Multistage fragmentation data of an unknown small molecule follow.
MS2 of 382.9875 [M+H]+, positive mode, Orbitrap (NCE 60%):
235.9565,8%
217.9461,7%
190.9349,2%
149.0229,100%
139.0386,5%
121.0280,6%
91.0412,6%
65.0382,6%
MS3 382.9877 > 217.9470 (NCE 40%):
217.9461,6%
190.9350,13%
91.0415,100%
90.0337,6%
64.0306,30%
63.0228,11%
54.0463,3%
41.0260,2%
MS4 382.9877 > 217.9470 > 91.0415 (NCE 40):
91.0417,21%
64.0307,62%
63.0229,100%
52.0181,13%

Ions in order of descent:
C14H12IN2O3+ -(C8H7NO3)-> C6H5IN+ -(I)-> C6H5N+
Chemical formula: C14H11IN2O3. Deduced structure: Cc1nc(NC(=O)c2ccc3c(c2)OCO3)ccc1I.
